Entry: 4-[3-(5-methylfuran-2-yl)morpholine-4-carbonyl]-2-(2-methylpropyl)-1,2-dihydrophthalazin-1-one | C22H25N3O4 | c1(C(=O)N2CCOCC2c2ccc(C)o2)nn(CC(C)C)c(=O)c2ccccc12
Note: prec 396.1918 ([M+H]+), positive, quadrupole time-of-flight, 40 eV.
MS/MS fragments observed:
130.029:41
145.042:14 <C8H5N2O+>
159.058:4 <C9H7N2O+>
172.053:100 <C9H6N3O+>
173.036:10 <C9H5N2O2+>
216.076:13
228.114:78
229.097:16
229.107:4
272.142:61
CCS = 210.1
